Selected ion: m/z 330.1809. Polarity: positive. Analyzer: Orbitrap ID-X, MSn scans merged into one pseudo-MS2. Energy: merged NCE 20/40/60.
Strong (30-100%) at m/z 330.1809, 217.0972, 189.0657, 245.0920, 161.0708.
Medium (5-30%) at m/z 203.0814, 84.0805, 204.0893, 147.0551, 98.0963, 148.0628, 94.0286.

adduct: [M+H]+
formula: C18H23N3O3
precursor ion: C18H24N3O3+
fragments: 245.0920 C13H13N2O3+; 217.0972 C12H13N2O2+; 203.0814 C11H11N2O2+; 189.0657 C10H9N2O2+; 161.0708 C9H9N2O+
diagnostic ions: 84.0805 = tetrahydropyridinium (piperidine type)
groups: amide; benzene ring; piperidine; imidazole
smiles: CCc1nc2cc3c(cc2n1CC(=O)N1CCCCC1)OCCO3
